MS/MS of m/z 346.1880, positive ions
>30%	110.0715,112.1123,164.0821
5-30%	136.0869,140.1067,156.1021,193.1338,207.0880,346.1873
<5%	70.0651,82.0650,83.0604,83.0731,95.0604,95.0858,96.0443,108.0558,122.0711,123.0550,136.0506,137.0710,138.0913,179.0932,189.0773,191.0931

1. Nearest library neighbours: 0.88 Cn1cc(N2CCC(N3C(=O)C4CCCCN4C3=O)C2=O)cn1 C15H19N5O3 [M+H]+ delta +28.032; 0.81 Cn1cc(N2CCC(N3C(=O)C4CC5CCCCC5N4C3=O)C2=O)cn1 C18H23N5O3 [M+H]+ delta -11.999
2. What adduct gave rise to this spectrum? [M+H]+
3. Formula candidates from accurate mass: C11H29Cl2N7O (-1.0 ppm), C17H23N5O3 (+1.8 ppm), C11H24N9O2P (+4.8 ppm), C11H28ClN5O5 (+8.2 ppm); 37 CHNOPSFCl formulas within 10 ppm
4. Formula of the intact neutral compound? C17H23N5O3
5. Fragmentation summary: 207.0880 C9H11N4O2+, 193.1338 C11H17N2O+, 164.0821 C8H10N3O+, 156.1021 C8H14NO2+, 140.1067 C8H14NO+, 136.0869 C7H10N3+, 112.1123 C7H14N+, 110.0715 C5H8N3+
6. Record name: 2-[1-(1-methyl-1H-pyrazol-4-yl)-2-oxopyrrolidin-3-yl]-7a-propyl-hexahydro-1H-pyrrolo[1,2-c]imidazole-1,3-dione
7. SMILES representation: C1(N2C(=O)N3CCCC3(CCC)C2=O)CCN(c2cnn(C)c2)C1=O
8. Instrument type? Bruker timsTOF Pro 2
9. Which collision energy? 40 eV
10. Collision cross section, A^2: 182.8
